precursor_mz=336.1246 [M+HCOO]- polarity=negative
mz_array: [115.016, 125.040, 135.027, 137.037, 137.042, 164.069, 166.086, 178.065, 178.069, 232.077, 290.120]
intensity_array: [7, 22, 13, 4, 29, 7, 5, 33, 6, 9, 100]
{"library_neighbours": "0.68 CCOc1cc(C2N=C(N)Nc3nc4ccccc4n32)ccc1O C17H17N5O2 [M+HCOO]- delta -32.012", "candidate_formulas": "C10H19FN5O2P (+1.2 ppm), C14H20F3NS (-1.6 ppm), C13H23Cl2N3 (-1.7 ppm), C16H18FNO3 (-2.3 ppm), C8H19F2N3O6 (+7.6 ppm); 24 CHNOPSFCl formulas within 10 ppm", "formula": "C16H18FNO3", "rdbe": "8", "smiles": "CC(NC(=O)C1CC(C)(O)C1)c1cc2cc(F)ccc2o1", "name": "N-[1-(5-fluoro-1-benzofuran-2-yl)ethyl]-3-hydroxy-3-methylcyclobutane-1-carboxamide", "instrument": "Bruker timsTOF Pro 2", "collision_energy": "20/40/60 eV combined", "ccs": "180.1"}
